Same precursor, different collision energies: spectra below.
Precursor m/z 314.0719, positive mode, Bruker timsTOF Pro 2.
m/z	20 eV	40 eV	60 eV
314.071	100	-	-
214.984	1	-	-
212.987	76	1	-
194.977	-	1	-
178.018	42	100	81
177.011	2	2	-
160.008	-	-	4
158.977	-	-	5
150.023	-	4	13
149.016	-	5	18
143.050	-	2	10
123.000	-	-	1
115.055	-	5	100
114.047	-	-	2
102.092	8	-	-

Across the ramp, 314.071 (C15H18Cl2NO2+) is the base peak at the low end and 115.055 (C9H7+) at the high end.
Adduct: [M+H]+
Fragment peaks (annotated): 212.987 C10H7Cl2O+; 150.023 C9H7Cl+; 149.016 C9H6Cl+; 115.055 C9H7+
Chemical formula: C15H17Cl2NO2
Annotation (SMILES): O=C(NCC1CCOC1)C1CC1c1cccc(Cl)c1Cl
